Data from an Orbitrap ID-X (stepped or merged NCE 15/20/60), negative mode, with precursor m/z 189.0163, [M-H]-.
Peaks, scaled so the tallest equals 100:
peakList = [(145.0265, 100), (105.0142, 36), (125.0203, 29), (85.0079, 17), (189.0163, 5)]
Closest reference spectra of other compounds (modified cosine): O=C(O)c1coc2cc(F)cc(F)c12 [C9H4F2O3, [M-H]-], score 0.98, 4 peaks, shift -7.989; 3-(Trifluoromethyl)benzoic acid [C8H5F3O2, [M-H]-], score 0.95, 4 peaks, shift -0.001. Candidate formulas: C6H10N2OS2 (+0.6 ppm), C6H2N6O2 (-1.8 ppm), C11H4F2O (+2.9 ppm), C8H5F3O2 (-3.1 ppm). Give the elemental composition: C8H5F3O2. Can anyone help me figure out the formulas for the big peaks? 145.0265 C7H4F3-, 125.0203 C7H3F2-, 105.0142 C7H2F-. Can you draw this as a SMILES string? O=C(O)c1ccc(C(F)F)cc1F.
